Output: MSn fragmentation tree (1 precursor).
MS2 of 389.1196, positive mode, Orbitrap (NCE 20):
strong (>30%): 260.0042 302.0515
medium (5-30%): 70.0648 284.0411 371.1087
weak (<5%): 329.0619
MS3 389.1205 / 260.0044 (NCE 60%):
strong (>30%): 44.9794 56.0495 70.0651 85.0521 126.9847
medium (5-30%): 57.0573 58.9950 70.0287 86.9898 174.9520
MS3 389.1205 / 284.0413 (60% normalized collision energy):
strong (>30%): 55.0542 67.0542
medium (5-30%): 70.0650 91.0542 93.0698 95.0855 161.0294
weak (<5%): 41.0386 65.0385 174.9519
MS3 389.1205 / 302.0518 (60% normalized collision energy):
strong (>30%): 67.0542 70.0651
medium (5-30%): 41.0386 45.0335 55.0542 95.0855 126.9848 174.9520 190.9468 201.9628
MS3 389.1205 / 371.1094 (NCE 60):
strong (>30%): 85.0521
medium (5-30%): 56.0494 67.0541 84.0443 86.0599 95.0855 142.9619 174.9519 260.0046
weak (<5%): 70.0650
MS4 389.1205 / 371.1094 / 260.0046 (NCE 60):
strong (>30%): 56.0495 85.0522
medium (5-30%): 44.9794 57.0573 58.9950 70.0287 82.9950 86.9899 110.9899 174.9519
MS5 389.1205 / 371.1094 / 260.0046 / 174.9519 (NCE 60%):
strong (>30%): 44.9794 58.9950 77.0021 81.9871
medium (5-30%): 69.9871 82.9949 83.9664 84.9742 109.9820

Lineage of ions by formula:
C16H25N2O5S2+, minus C7H15NO gives C9H10NO4S2+
C16H25N2O5S2+, minus C4H11NO2 gives C12H14NO3S2+
C16H25N2O5S2+, minus C4H9NO gives C12H16NO4S2+
C16H25N2O5S2+, minus H2O gives C16H23N2O4S2+, minus C7H13N gives C9H10NO4S2+, minus C4H7NO gives C5H3O3S2+
1. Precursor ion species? [M+H]+
2. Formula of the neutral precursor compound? C16H24N2O5S2
3. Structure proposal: C1CCN(C(=O)c2sccc2S(=O)(=O)N2CCOCC2)C1CC(C)O
